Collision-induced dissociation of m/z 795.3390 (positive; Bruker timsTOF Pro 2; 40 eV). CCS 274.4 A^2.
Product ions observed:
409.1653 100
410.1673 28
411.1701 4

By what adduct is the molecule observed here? [2M+Na]+
What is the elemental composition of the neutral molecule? C20H23FN4O3
